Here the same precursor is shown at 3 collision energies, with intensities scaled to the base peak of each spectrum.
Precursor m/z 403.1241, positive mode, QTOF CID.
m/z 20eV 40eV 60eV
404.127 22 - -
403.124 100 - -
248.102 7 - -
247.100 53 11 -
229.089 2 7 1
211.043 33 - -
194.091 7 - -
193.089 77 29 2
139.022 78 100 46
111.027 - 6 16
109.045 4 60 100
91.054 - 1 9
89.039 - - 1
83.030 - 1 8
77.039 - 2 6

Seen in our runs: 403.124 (C19H20FN4O3S+) tops the low-energy scan, 109.045 (C7H6F+) tops the high-energy scan.
{"adduct": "[M+H]+", "formula": "C19H19FN4O3S", "smiles": "Cc1ccc(S(=O)(=O)CCC(=O)Nc2ncn(Cc3cccc(F)c3)n2)cc1", "name": "N-{1-[(3-fluorophenyl)methyl]-1H-1,2,4-triazol-3-yl}-3-(4-methylbenzenesulfonyl)propanamide"}
